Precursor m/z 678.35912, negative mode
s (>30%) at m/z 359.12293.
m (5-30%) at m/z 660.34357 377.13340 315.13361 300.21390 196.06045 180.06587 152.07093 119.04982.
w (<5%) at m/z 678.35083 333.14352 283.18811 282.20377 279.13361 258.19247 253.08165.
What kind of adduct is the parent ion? [M-H]-. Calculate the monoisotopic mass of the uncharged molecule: 679.3653. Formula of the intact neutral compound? C30H49N9O9. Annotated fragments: 300.21390 C12H26N7O2-; 258.19247 C11H24N5O2-; 180.06587 C9H10NO3-; 119.04982 C8H7O-. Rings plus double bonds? 11. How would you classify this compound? Carboxylic acids and derivatives / Amino acids, peptides, and analogues. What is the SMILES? CC(C)C(NC(=O)C(CC(=O)O)NC(=O)C(CCCCN)NC(=O)C(N)CCCN=C(N)N)C(=O)NC(Cc1ccc(O)cc1)C(=O)O. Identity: Thymopentin. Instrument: Orbitrap ID-X. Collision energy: NCE 30%.
